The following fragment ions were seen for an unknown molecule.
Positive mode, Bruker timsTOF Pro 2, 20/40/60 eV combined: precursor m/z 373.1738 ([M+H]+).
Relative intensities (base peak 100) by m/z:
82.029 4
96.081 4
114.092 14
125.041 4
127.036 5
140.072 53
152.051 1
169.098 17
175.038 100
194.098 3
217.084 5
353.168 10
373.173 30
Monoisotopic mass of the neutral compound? 372.1661
Write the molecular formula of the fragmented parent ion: C18H24F3N2O3+
Key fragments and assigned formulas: 353.168 C18H23F2N2O3+, 175.038 C8H6F3O+, 114.092 C6H12NO+
Interpret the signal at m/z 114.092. C6H12NO+
Name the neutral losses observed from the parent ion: FH (hydrogen fluoride) to 353.168
Q: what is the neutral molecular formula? C18H23F3N2O3
Rings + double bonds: 7
Annotated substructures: urea; benzene ring; morpholine; trifluoromethyl
Can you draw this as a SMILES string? CC(C)Oc1ccc(CNC(=O)N2CC3CCC(C2)O3)c(C(F)(F)F)c1
